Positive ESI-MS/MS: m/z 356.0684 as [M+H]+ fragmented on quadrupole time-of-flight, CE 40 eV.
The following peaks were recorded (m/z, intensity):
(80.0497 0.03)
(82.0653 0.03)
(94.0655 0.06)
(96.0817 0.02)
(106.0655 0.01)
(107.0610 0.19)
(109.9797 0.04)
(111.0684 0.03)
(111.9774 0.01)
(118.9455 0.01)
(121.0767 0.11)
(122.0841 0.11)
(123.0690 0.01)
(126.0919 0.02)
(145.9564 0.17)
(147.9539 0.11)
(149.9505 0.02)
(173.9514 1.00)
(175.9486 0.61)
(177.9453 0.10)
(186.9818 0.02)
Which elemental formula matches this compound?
C14H15Cl2N5O2
Connectivity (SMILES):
N1(C(=O)c2c(Cl)cncc2Cl)CC(OC)C(c2cn(C)nn2)C1
Identity:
3,5-dichloro-4-[(3S,4S)-3-methoxy-4-(1-methyl-1H-1,2,3-triazol-4-yl)pyrrolidine-1-carbonyl]pyridine
